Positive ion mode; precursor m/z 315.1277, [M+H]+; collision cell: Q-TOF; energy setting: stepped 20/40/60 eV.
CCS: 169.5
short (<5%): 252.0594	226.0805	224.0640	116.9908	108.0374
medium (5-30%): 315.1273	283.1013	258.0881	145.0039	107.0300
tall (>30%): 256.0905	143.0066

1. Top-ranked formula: C15H20ClFN2O2
2. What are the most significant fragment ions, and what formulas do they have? 283.1013 C14H17ClFN2O+, 256.0905 C13H16ClFNO+, 143.0066 C7H5ClF+
3. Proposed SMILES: CNC(=O)C1(COC)CCCN1Cc1cccc(Cl)c1F
4. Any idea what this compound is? 1-[(3-chloro-2-fluorophenyl)methyl]-2-(methoxymethyl)-N-methylpyrrolidine-2-carboxamide
